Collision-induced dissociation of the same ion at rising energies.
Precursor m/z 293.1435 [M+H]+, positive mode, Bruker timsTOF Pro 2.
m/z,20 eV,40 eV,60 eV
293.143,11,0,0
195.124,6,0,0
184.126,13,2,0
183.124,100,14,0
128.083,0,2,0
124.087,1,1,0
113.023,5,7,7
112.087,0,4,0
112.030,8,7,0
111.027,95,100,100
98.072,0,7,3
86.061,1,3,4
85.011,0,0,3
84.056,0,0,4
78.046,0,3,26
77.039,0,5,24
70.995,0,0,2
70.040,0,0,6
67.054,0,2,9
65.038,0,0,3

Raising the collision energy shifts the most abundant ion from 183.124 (C8H15N4O+) to 111.027 (C6H7S+).
Formula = C14H20N4OS
Smiles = CCn1cnnc1C1CN(Cc2ccc(C)s2)CCO1
